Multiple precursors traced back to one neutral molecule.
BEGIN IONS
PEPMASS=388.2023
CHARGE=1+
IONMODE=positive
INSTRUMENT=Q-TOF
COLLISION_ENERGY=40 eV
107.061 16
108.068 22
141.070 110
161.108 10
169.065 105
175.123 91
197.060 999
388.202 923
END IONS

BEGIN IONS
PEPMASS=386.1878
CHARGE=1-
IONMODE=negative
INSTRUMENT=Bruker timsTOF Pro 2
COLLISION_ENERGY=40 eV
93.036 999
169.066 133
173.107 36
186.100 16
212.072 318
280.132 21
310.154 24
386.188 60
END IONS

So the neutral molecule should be 387.1950 from 388.2023 as [M+H]+, 387.1951 from 386.1878 as [M-H]-.
Question: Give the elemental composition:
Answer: C24H25N3O2
Question: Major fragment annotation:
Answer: from the [M-H]- precursor, 212.072 C13H10NO2-, 173.107 C11H13N2-, 169.066 C12H9O-, 93.036 C6H5O-
Question: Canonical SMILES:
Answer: O=C(NCC1CCN(c2ccncc2)CC1)c1cccc(Oc2ccccc2)c1
Question: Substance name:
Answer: 3-phenoxy-N-{[1-(pyridin-4-yl)piperidin-4-yl]methyl}benzamide
